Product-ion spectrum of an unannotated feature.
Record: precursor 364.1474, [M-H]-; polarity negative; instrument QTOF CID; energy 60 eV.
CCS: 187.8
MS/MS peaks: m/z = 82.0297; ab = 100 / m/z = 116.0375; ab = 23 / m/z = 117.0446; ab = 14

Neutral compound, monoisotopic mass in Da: 365.1540. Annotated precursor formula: C21H19FN3O2-. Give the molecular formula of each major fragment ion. 117.0446 C7H5N2-, 116.0375 C7H4N2-, 82.0297 C4H4NO-. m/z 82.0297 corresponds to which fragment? C4H4NO-. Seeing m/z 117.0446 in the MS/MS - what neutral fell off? C14H14FNO2. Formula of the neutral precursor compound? C21H20FN3O2. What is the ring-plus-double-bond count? 13. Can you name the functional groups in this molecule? amide; benzene ring; pyridine; aryl fluoride. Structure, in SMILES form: Cc1onc(-c2cccnc2)c1C(=O)NCC1(Cc2ccc(F)cc2)CC1.
